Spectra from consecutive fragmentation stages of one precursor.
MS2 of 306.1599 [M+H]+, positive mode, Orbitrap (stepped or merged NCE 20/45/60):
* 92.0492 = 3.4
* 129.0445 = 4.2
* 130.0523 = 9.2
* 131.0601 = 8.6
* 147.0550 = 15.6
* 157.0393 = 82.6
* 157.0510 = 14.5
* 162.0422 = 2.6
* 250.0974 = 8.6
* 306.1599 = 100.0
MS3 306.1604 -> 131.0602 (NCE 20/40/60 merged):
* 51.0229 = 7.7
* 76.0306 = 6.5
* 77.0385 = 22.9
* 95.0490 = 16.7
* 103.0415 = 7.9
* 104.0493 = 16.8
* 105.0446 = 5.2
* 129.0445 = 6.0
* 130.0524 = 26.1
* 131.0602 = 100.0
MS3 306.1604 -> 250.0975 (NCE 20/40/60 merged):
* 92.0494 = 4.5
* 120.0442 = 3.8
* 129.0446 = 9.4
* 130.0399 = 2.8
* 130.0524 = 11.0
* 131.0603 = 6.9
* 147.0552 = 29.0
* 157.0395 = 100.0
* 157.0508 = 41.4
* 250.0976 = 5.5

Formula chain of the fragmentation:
C19H20N3O+ -(C11H13NO)-> C8H7N2+
C19H20N3O+ -(C4H8)-> C15H12N3O+
State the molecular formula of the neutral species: C19H19N3O. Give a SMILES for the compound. CCCCc1ccc(NC(=O)c2ccc3nccnc3c2)cc1. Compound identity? N-(4-butylphenyl)quinoxaline-6-carboxamide.
